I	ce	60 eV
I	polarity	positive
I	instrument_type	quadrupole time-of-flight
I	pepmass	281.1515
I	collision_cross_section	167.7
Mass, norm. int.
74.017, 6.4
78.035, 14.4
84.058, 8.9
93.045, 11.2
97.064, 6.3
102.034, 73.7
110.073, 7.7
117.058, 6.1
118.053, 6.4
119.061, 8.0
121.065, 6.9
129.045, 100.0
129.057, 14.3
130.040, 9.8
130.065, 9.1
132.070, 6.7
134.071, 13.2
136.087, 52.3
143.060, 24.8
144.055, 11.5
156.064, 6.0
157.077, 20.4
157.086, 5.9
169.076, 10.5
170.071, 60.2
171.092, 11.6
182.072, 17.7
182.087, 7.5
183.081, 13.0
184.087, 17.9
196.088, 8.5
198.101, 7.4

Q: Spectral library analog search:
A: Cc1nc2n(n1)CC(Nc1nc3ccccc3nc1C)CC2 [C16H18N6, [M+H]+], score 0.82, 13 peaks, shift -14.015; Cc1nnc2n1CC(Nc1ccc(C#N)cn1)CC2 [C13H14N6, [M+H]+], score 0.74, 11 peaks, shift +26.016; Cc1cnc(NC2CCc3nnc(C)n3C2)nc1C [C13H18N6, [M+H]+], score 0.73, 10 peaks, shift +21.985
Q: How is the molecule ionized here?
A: [M+H]+
Q: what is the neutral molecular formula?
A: C15H16N6
Q: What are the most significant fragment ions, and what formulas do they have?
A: 170.071 C10H8N3+; 136.087 C7H10N3+; 129.045 C8H5N2+
Q: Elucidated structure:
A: Cc1nc2n(n1)CC(Nc1cnc3ccccc3n1)CC2
